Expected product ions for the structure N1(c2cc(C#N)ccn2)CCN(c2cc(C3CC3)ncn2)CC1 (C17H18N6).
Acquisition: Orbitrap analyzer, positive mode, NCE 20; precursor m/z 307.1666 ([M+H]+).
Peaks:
91.0541 12
172.0867 4 C10H10N3+
307.1666 100 C17H19N6+
